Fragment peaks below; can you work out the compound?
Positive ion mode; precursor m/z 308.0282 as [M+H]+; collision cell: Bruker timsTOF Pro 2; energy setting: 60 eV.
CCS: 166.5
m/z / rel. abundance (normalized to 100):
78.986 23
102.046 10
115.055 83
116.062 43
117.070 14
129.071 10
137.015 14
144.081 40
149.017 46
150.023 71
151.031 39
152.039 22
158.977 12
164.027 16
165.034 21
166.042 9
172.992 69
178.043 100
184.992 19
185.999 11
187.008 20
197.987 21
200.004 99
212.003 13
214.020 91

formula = C12H15Cl2NO2S
rdbe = 5
groups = tertiary amine; benzene ring; aryl chloride
smiles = CS(=O)(=O)CCN1CCc2cc(Cl)cc(Cl)c2C1
